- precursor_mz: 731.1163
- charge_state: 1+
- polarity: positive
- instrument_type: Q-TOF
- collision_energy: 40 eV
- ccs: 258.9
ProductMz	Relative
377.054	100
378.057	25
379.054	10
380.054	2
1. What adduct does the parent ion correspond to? [2M+Na]+
2. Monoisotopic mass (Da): 354.0638
3. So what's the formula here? C19H12F2N2OS
